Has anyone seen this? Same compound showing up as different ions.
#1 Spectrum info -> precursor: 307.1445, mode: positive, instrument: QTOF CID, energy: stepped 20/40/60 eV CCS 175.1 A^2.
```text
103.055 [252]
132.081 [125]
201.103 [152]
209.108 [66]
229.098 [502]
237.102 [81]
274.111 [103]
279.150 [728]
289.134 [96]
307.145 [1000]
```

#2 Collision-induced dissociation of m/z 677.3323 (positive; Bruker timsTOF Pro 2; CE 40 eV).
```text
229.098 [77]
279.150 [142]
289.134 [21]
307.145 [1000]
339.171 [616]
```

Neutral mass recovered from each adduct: 338.1634 from 307.1445 as [M+H-CH3OH]+, 338.1625 from 677.3323 as [2M+H]+.
1. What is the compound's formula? C20H22N2O3
2. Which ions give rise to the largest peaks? from the [M+H-CH3OH]+ precursor, 279.150 C18H19N2O+; 229.098 C13H13N2O2+; 201.103 C12H13N2O+; 132.081 C9H10N+; 103.055 C8H7+
3. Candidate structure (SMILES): COC(C)(C(=O)Nc1ccc2c(c1)CCCC(=O)N2)c1ccccc1
